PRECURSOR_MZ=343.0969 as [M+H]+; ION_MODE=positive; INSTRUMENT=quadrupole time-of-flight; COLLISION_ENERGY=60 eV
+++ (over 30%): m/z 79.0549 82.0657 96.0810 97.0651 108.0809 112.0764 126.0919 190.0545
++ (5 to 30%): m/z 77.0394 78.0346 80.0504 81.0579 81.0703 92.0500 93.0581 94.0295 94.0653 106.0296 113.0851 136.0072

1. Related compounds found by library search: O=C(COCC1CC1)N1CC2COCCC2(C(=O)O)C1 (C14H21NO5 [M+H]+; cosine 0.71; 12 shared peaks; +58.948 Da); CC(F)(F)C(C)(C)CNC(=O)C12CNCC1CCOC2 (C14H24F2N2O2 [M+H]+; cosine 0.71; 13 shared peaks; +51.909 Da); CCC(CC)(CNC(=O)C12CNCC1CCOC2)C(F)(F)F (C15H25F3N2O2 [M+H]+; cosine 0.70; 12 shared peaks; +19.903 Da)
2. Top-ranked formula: C14H18N2O6S
3. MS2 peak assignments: 112.0764 C6H10NO+; 108.0809 C7H10N+; 97.0651 C6H9O+
4. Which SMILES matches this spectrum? O=C(O)c1ccc(S(=O)(=O)N2CCOC3(CCOCC3)C2)cn1
